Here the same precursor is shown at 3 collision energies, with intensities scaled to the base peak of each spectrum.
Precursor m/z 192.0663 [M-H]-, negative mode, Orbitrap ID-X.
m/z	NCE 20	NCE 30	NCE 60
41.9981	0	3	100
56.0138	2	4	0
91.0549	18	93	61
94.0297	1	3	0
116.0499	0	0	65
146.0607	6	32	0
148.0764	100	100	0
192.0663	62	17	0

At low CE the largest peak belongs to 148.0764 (C9H10NO-); by high CE, 41.9981 (CNO-) is largest.
Product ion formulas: 148.0764 C9H10NO-, 146.0607 C9H8NO-, 116.0499 C8H6N-, 91.0549 C7H7-, 41.9981 CNO-
Neutral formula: C10H11NO3
Structure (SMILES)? Cc1cccc(C(=O)NCC(=O)O)c1
Best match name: 3-Methylhippuric acid
